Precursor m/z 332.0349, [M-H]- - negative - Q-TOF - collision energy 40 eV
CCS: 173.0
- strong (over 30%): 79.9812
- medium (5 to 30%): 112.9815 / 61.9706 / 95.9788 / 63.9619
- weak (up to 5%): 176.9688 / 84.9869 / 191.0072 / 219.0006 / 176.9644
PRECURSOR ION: C12H12F2N3O2S2-
FORMULA: C12H13F2N3O2S2
SMILES: CCC(Nc1ncc(S(N)(=O)=O)s1)c1cc(F)ccc1F
NAME: 2-{[1-(2,5-difluorophenyl)propyl]amino}-1,3-thiazole-5-sulfonamide
